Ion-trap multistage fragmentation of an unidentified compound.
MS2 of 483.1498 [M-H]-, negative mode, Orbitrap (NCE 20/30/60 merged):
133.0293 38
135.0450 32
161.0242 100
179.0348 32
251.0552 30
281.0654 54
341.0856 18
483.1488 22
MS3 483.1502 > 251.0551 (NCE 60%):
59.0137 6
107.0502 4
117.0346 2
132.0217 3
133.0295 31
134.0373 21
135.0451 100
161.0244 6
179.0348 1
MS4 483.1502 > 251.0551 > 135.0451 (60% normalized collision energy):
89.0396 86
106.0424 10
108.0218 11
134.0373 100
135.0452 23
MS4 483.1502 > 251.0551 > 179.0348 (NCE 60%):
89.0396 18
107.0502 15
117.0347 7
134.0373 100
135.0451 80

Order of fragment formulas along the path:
C22H27O12- -(C10H16O6)-> C12H11O6- -(C4H4O4)-> C8H7O2-
C22H27O12- -(C10H16O6)-> C12H11O6- -(C3H4O2)-> C9H7O4-
{"formula": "C22H28O12", "smiles": "CC(COC1OC(COC(=O)C=Cc2ccc(O)c(O)c2)C(O)C(O)C1O)C1(O)COC(=O)C1"}
